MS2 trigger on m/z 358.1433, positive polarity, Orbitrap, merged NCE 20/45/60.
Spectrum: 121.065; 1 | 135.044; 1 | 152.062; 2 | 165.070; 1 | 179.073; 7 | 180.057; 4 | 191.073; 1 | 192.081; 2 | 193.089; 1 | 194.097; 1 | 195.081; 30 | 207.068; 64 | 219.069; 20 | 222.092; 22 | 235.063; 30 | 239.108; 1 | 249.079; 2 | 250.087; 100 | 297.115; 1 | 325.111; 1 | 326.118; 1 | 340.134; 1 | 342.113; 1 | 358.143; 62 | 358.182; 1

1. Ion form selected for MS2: [M+H]+
2. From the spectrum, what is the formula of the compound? C23H19NO3
3. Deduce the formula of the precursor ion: C23H20NO3+
4. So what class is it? Benzene and substituted derivatives / Diphenylmethanes
5. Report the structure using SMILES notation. COc1ccc(C(=C2C(=O)Nc3ccccc32)c2ccc(OC)cc2)cc1
